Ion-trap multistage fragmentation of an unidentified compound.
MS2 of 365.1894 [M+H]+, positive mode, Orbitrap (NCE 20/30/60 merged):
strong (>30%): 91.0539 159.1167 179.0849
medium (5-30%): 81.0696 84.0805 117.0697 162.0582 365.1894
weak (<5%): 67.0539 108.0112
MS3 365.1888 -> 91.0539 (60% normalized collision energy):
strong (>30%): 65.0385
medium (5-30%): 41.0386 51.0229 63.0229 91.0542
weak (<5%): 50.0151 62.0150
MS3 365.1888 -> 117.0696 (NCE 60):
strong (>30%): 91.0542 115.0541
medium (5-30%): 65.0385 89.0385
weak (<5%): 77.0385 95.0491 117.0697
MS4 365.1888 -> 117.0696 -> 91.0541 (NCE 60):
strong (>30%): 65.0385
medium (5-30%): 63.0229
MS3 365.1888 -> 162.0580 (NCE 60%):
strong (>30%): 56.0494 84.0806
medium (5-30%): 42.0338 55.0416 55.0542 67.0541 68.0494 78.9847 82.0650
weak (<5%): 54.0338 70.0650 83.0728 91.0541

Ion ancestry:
C19H29N2O3S+ -(C12H22N2O3S)-> C7H7+
C19H29N2O3S+ -(C10H20N2O3S)-> C9H9+ -(C2H2)-> C7H7+
C19H29N2O3S+ -(C13H17NO)-> C6H12NO2S+
Which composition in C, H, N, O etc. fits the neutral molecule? C19H28N2O3S. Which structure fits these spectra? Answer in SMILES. O=S(C)(=O)N1CCCC1CNC(=O)C1CCC(c2ccccc2)CC1.
